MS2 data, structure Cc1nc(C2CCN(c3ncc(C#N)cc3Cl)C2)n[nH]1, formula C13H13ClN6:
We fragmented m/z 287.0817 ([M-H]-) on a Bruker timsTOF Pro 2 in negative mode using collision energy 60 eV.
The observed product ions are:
[122.0729,100%] <C6H8N3->, [116.0258,29%] <C6H2N3->, [121.0649,26%] <C6H7N3->, [95.0495,10%] <C4H5N3->, [89.0149,10%] <C5HN2->, [117.0465,6%] <C7H5N2->, [152.0022,5%] <C6H3ClN3->, [120.0567,5%] <C6H6N3->, [91.0300,4%] <C5H3N2->, [96.0573,4%] <C4H6N3->
[142.0414,4%] <C8H4N3->, [167.0358,3%], [115.0304,3%] <C7H3N2->, [166.0413,3%], [118.0413,3%] <C6H4N3->, [180.0453,2%] <C9H9ClN2->
Collision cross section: 170.5
